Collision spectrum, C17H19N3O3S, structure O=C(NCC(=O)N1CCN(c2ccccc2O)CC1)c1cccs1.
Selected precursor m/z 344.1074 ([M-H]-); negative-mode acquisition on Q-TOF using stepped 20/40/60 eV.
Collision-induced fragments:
344.108:100[C17H18N3O3S-] 99.020:67[C3H3N2O2-] 165.998:34[C7H4NO2S-] 177.103:32[C10H13N2O-] 260.104:23[C13H14N3O3-] 134.061:18[C8H8NO-] 108.045:10[C6H6NO-] 82.996:7[C4H3S-] 107.038:6[C6H5NO-] 183.022:4[C7H7N2O2S-] 118.029:3[C7H4NO-]
